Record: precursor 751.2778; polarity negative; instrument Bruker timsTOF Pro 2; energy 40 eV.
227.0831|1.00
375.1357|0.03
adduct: [2M-H]-
neutral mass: 376.1423
formula: C22H20N2O4
fragments: 375.1357 C22H19N2O4-, 227.0831 C13H11N2O2-
groups: carboxylic acid; amide; methoxy; benzene ring; pyridine
smiles: COc1ccc(-c2cncc(C(=O)NCC(C(=O)O)c3ccccc3)c2)cc1
